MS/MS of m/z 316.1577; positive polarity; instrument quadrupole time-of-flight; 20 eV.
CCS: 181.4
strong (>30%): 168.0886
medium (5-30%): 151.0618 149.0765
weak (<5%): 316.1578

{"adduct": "[M+H]+", "formula": "C16H18FN5O", "smiles": "O=C(NC1CCCc2ccc(F)cc21)c1nc2n(n1)CCCN2"}
